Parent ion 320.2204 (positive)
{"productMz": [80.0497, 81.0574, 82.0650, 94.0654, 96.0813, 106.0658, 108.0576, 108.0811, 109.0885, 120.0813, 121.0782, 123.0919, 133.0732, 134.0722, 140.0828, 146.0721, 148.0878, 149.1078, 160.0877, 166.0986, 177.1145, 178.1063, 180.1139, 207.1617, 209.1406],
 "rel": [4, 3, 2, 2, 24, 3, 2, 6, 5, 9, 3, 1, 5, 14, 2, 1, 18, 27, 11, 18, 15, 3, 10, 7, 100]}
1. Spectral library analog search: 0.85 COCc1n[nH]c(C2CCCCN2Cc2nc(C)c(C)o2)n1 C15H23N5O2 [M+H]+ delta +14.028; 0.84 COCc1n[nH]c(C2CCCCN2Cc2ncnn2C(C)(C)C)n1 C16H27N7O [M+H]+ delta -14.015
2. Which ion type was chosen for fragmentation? [M+H]+
3. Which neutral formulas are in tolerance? C14H30ClN5O (-2.4 ppm), C15H25N7O (+3.3 ppm), C15H33N3S2 (+4.8 ppm), C19H29NO3 (-5.1 ppm); 14 CHNOPSFCl formulas within 10 ppm
4. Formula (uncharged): C15H25N7O
5. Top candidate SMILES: COCc1n[nH]c(C2CCCCN2Cc2ncnn2C(C)C)n1
6. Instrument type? Bruker timsTOF Pro 2
7. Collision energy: 40 eV
